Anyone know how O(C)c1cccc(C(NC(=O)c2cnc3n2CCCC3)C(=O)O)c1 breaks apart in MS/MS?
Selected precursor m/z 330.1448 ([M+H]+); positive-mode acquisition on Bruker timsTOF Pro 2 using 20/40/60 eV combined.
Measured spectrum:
strong (>30%): 284.140 330.147
medium (5-30%): 122.084 123.092 149.071 166.098 286.156
weak (<5%): 81.045 82.053 107.025 162.056 164.082 176.082 241.128 267.115
